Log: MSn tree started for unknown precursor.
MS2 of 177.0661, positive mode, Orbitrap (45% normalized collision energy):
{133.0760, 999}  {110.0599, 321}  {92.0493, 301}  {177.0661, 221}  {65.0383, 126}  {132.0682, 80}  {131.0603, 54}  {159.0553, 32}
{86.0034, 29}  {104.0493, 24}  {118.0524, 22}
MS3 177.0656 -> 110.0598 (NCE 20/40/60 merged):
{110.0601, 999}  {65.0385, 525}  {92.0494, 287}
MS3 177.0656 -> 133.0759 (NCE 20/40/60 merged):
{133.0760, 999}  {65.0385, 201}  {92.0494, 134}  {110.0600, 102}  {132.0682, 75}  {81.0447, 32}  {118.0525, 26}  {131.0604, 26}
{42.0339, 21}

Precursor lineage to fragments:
C9H9N2O2+ -(CO2)-> C8H9N2+
adduct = [M+H]+
formula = C9H8N2O2
smiles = Cc1cccc2ncc(C(=O)O)n12
name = 5-Methylimidazo[1,2-a]pyridine-3-carboxylic acid
